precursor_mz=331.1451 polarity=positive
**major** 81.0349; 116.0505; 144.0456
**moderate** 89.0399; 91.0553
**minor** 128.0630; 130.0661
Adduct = [M+H]+
Formula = C21H18N2O2
Fragments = 144.0456 C9H6NO+; 116.0505 C8H6N+; 91.0553 C7H7+; 89.0399 C7H5+; 81.0349 C5H5O+
Smiles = O=C(c1ccc2cc[nH]c2c1)N(Cc1ccccc1)Cc1ccco1
Instrument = Bruker timsTOF Pro 2
Collision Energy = 60 eV
Ccs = 179.1
